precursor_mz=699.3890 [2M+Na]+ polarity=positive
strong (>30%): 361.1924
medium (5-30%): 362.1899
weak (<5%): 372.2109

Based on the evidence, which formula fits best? C21H26N2O2. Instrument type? Bruker timsTOF Pro 2. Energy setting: 20 eV. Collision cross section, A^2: 266.4.
